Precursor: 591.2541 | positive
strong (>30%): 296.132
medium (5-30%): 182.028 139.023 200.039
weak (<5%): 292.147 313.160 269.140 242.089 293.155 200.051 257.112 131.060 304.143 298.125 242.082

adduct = [2M+H]+
neutral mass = 295.1242
formula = C15H21NO3S
fragments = 296.132 C15H22NO3S+; 200.039 C8H10NO3S+; 182.028 C8H8NO2S+
smiles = C=CC(C)NC(=O)Cc1ccc(S(=O)(=O)C(C)C)cc1
instrument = Bruker timsTOF Pro 2
collision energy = stepped 20/40/60 eV
ccs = 237.2
